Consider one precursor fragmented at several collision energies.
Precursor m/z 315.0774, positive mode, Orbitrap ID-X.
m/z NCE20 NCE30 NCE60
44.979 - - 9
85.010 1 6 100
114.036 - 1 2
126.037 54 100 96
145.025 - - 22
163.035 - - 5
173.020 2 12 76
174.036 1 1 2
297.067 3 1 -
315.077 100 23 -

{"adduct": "[M+H]+", "formula": "C14H13F3N2OS", "smiles": "Cc1nc(CCNC(=O)c2ccc(C(F)(F)F)cc2)cs1"}
